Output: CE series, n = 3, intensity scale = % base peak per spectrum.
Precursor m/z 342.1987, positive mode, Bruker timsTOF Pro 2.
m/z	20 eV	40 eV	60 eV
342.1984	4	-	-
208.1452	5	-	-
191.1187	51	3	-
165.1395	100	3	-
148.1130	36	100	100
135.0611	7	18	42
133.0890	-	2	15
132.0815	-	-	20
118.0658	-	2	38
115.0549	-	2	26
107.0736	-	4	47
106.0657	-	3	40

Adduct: [M+H]+
Fragments: 191.1187 C11H15N2O+; 135.0611 C9H8F+; 133.0890 C9H11N+
Formula: C20H24FN3O
Smiles: Cc1cccnc1C(NC(=O)NC1CCc2cc(F)ccc21)C(C)C
